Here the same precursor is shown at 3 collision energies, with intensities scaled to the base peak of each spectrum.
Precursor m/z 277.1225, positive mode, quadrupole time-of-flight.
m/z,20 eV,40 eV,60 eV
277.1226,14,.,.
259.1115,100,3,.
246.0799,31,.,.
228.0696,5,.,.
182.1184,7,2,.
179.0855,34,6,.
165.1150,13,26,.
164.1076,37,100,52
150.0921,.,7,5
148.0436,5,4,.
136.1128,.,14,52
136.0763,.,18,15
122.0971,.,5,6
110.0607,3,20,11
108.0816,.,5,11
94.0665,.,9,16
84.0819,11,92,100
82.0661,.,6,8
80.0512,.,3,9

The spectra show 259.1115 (C11H19N2O3S+) as the strongest signal at low energy, with 84.0819 (C5H10N+) taking its place at high energy.
- Precursor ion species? [M+H]+
- Composition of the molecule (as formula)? C11H20N2O4S
- Candidate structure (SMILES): CNS(=O)(=O)C1CCCN(C(=O)C2(O)CCC2)C1
